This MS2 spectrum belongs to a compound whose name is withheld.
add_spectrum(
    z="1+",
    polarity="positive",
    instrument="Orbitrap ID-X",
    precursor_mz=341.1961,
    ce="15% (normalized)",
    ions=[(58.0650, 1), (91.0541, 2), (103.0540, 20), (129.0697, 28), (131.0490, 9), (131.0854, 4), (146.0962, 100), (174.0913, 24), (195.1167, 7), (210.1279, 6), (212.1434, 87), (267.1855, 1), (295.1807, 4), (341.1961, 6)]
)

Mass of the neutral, [M+H]+ basis: 341.1961 - 1.0073 = 340.1888 Da
At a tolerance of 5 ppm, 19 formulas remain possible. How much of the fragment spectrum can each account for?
C12H21FN10O +1.3 ppm, 98%
C9H22F2N10O2 -2.1 ppm, 89%
C19H24N4O2 -3.2 ppm, 100%
C15H20N10 +4.7 ppm, 87%
Result: C19H24N4O2 explains the most MS/MS signal at -3.2 ppm, RDBE 10.
Here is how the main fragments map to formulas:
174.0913 C11H12NO+, loss of C8H13N3O
146.0962 C10H12N+, loss of C9H13N3O2
131.0490 C9H7O+, loss of C10H18N4O
103.0540 C8H7+, loss of C11H18N4O2
Assigned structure O=C(NC1CC1)C(c1ccccc1)n1cc(C2(O)CCCCC2)nn1; molecular formula C19H24N4O2.
